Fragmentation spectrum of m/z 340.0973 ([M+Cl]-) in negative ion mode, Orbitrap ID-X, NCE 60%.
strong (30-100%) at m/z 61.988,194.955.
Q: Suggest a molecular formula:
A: C17H15N5O
Q: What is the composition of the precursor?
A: C17H15ClN5O-
